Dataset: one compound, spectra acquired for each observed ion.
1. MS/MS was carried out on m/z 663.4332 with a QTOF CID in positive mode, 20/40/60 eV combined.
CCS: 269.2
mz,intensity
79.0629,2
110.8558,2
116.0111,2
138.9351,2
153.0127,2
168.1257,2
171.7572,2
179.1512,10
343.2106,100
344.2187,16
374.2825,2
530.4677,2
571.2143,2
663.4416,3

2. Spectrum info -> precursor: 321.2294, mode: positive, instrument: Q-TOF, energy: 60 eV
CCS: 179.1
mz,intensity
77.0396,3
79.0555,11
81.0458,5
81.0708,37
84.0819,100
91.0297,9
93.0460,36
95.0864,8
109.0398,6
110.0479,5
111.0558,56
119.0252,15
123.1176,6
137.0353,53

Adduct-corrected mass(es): 320.2220 from 663.4332 as [2M+Na]+; 320.2221 from 321.2294 as [M+H]+.
{"formula": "C17H28N4O2", "fragments": "from the [2M+Na]+ precursor, 343.2106 C17H28N4NaO2+, 179.1512 C9H20N2Na+", "smiles": "CCOc1ncccc1NC(=O)NC1CC(C)(C)NC(C)(C)C1"}
